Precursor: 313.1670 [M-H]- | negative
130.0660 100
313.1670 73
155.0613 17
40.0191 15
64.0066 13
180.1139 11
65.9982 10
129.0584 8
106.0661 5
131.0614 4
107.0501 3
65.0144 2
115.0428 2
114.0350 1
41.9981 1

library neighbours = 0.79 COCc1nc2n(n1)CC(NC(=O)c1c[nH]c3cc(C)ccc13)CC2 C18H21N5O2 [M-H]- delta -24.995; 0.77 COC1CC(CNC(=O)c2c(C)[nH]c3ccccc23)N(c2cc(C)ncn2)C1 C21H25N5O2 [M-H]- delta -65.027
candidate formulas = C17H22N4O2 (0.0 ppm), C12H22F4N4O (+4.1 ppm), C14H28F2O3S (+4.9 ppm); 16 CHNOPSFCl formulas within 5 ppm
formula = C17H22N4O2
rdbe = 9
smiles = CCN1CCN(c2cc(=O)n(-c3cccc(C)c3)c(=O)[nH]2)CC1
instrument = Orbitrap ID-X, MSn scans merged into one pseudo-MS2
collision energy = stepped or merged NCE 20/40/60
